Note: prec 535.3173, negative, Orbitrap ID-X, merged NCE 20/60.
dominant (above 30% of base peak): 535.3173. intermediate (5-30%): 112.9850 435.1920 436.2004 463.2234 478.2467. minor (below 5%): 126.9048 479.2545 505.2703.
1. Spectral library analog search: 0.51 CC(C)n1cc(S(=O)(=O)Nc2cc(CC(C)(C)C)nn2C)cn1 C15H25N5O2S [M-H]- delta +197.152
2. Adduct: [M-H]-
3. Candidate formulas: C18H47ClFN10O3P (+0.6 ppm), C25H41FN8O4 (+2.0 ppm), C31H47F2O3P (+2.8 ppm), C33H40N6O (-3.3 ppm), C35H43F3O (-3.8 ppm); 84 CHNOPSFCl formulas within 5 ppm
4. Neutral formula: C33H40N6O
5. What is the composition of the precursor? C33H39N6O-
6. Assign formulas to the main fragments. 479.2545 C29H31N6O-, 478.2467 C29H30N6O-, 463.2234 C28H27N6O-
7. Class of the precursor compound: Organoheterocyclic compounds > Benzimidazoles > Phenylbenzimidazoles
8. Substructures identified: phenol; tertiary amine; aniline nitrogen; benzene ring; piperazine; imidazole
9. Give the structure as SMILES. CN1CCN(c2ccc3nc(-c4ccc5nc(-c6cc(C(C)(C)C)c(O)c(C(C)(C)C)c6)[nH]c5c4)[nH]c3c2)CC1
